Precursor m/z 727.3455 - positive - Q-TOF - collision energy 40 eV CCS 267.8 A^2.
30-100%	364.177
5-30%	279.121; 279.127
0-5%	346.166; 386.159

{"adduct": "[2M+H]+", "neutral_mass": "363.1695", "formula": "C20H21N5O2", "fragments": "364.177 C20H22N5O2+; 346.166 C20H20N5O+", "smiles": "Cc1nn(C)c2ncc(C(=O)Nc3cccc(CN4CCCC4=O)c3)cc12", "name": "1,3-dimethyl-N-{3-[(2-oxopyrrolidin-1-yl)methyl]phenyl}-1H-pyrazolo[3,4-b]pyridine-5-carboxamide"}
